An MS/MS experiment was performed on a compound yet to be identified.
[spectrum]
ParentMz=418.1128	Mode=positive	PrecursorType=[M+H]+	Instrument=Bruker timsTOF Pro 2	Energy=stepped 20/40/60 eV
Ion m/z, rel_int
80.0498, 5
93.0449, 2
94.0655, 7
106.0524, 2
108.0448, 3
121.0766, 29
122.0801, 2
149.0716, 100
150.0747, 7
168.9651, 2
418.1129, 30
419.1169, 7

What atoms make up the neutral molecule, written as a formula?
C20H24BrN3O2
What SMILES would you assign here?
Cn1cc(C(=O)NCC2(c3ccc(Br)cc3)CCOCC2)c(C2CC2)n1
Compound:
N-{[4-(4-bromophenyl)oxan-4-yl]methyl}-3-cyclopropyl-1-methyl-1H-pyrazole-4-carboxamide
